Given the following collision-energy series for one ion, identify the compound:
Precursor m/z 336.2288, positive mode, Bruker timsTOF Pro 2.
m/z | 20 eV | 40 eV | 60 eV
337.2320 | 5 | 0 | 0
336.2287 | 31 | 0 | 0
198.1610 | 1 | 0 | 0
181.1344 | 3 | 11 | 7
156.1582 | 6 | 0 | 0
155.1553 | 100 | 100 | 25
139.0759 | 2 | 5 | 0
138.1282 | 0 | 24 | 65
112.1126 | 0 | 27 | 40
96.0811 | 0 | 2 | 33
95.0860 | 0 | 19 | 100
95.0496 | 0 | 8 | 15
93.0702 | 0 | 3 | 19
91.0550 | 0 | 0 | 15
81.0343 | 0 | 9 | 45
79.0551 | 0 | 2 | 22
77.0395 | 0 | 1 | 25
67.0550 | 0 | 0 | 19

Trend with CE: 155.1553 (C9H19N2+) dominant early, 95.0860 (C7H11+) dominant late.
Adduct	[M+H]+
Fragments	181.1344 C10H17N2O+, 155.1553 C9H19N2+, 138.1282 C9H16N+, 112.1126 C7H14N+, 96.0811 C6H10N+, 95.0860 C7H11+, 95.0496 C6H7O+, 93.0702 C7H9+
Formula	C18H29N3O3
Smiles	COCCC(NC(=O)N1CCCC12CCN(C)CC2)c1ccco1
Name	N-[1-(furan-2-yl)-3-methoxypropyl]-8-methyl-1,8-diazaspiro[4.5]decane-1-carboxamide
